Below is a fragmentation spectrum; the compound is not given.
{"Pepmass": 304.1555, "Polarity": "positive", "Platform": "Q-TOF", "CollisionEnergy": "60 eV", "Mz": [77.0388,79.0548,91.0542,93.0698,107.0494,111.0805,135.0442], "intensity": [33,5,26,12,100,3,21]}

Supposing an [M+H]+ ion, M works out to 304.1555 - 1.0073 = 303.1482 Da.
Formula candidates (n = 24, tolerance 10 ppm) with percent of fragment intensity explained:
C10H21N7O2S +1.6 ppm, 100%
C17H21NO4 +3.8 ppm, 100%
C15H18FN5O -4.3 ppm, 100%
C11H22N5O3P +7.2 ppm, 100%
Coverage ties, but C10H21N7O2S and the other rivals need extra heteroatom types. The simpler C17H21NO4 is right (+3.8 ppm; RDBE 8).
Proposed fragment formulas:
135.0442 C8H7O2+, loss of C9H15NO2
107.0494 C7H7O+, loss of C10H15NO3
93.0698 C7H9+, loss of C10H13NO4
91.0542 C7H7+, loss of C10H15NO4; benzyl/tropylium
79.0548 C6H7+, loss of C11H15NO4
77.0388 C6H5+, loss of C11H17NO4; phenyl
Annotated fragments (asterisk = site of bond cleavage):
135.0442 *Cc1ccc(C(=O)O)cc1
107.0494 *C(=O)c1ccc(*)cc1
93.0698 *Cc1ccc(*)cc1
91.0542 *Cc1ccc(*)cc1
Solution: rac-4-({1-[(1R,3aR,6aS)-hexahydro-1H-cyclopenta[c]furan-1-yl]-N-methylformamido}methyl)benzoic acid (C17H21NO4), SMILES C12CCCC1C(C(=O)N(C)Cc1ccc(C(=O)O)cc1)OC2.
